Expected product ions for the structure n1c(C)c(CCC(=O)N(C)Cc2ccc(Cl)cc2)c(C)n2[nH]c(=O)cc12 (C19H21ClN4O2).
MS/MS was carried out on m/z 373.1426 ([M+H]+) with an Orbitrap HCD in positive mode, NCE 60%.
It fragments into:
**high (over 30%)** 125.0150, 176.0819
**mid (5 to 30%)** 121.0758, 148.0868, 190.0975, 218.0929
**low (up to 5%)** 94.0647
